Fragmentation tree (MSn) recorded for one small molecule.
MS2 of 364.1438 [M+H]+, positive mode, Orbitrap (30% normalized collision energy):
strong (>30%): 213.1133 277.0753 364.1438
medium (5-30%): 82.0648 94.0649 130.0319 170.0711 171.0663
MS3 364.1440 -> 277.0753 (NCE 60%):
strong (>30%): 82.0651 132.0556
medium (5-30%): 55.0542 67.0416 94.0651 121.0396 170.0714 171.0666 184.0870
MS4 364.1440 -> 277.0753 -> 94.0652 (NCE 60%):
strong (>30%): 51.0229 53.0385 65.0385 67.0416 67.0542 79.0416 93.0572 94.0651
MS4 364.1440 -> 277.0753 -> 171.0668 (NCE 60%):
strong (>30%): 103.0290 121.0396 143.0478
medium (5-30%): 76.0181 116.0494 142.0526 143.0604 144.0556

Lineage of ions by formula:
C16H22N5O3S+ -(C4H9NO)-> C12H13N4O2S+ -(C6H5N3O2S)-> C6H8N+
1. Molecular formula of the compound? C16H21N5O3S
2. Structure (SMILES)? N#Cc1ccc(N2CC3CCN(S(=O)(=O)N4CCOCC4)C3C2)nc1
3. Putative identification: 6-[1-(morpholine-4-sulfonyl)-octahydropyrrolo[2,3-c]pyrrol-5-yl]pyridine-3-carbonitrile
